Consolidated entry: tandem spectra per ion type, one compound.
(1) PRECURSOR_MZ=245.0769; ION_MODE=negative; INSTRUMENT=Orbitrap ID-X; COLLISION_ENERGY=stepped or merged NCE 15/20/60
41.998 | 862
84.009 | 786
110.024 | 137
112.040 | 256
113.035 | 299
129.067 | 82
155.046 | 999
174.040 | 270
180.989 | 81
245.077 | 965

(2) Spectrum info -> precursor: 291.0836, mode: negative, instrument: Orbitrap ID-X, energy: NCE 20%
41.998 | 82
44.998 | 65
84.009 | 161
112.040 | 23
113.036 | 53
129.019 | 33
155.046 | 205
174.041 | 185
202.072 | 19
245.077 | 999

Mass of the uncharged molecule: 246.0842 from 245.0769 as [M-H]-; 246.0854 from 291.0836 as [M+HCOO]-.
{"formula": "C9H14N2O6", "fragments": "from the [M-H]- precursor, 174.040 C6H8NO5-, 155.046 C6H7N2O3-, 113.035 C4H5N2O2-, 84.009 C3H2NO2-, 41.998 CNO-", "class": "Organooxygen compounds / Carbohydrates and carbohydrate conjugates", "smiles": "O=C1CCN(C2OC(CO)C(O)C2O)C(=O)N1", "name": "5,6-Dihydrouridine"}
